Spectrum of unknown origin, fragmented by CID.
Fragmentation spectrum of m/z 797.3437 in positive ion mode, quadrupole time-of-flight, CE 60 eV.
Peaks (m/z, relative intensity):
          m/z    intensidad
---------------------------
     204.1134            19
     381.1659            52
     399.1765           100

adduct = [2M+H]+
neutral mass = 398.1678
precursor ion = C34H43F6N12O4+
fragments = 204.1134 C11H14N3O+
formula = C17H21F3N6O2
rdbe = 9
groups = alcohol, trifluoromethyl
smiles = Cc1cc(C(F)(F)F)c(NCC2CC(c3nnc4n3CCOC4)CC2O)nn1
